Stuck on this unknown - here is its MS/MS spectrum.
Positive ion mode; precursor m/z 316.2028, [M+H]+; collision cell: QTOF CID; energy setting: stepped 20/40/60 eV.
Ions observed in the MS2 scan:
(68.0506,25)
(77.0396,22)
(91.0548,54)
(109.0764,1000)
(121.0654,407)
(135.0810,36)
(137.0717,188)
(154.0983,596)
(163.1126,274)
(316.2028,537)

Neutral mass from [M+H]+: 316.2028 - 1.0073 = 315.1955 Da.
A 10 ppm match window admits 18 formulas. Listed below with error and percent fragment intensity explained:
C11H25N9S +0.5 ppm, 100%
C15H26FN3O3 -0.9 ppm, 100%
C18H25N3O2 +2.7 ppm, 100%
C13H26ClN7 +5.4 ppm, 100%
C13H23F2N7 -8.8 ppm, 100%
Tie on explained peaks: C18H25N3O2 vs C11H25N9S. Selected C18H25N3O2 at +2.7 ppm, RDBE 8.
Candidate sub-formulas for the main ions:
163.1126 C11H15O+, loss of C7H11N3O
154.0983 C7H12N3O+, loss of C11H14O
137.0717 C7H9N2O+, loss of C11H17NO
121.0654 C8H9O+, loss of C10H17N3O; methoxybenzyl
109.0764 C6H9N2+, loss of C12H17NO2
Which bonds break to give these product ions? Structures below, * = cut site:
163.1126 *C(C)(C)Cc1ccc(OC)cc1
154.0983 *NC(=O)Cc1c(C)n[nH]c1C
137.0717 *C(=O)Cc1c(C)n[nH]c1C
121.0654 *Cc1ccc(OC)cc1
Hence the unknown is COc1ccc(CC(C)(C)NC(=O)Cc2c(C)n[nH]c2C)cc1, corresponding to C18H25N3O2.
